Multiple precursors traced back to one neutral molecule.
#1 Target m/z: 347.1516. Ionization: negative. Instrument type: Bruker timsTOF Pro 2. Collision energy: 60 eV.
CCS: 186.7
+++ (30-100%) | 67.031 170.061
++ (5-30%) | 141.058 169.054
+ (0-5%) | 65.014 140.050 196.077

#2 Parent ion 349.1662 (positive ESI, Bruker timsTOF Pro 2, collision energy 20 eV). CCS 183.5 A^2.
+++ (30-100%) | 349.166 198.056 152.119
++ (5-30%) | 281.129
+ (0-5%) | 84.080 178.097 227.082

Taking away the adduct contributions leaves 348.1589 from 347.1516 as [M-H]-; 348.1589 from 349.1662 as [M+H]+.
{"formula": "C20H20N4O2", "fragments": "from the [M+H]+ precursor, 281.129 C17H17N2O2+, 198.056 C12H8NO2+, 152.119 C8H14N3+, 84.080 C5H10N+", "smiles": "O=C(c1ccc(-c2ccccc2)[nH]c1=O)N1CCCC(n2cccn2)C1"}
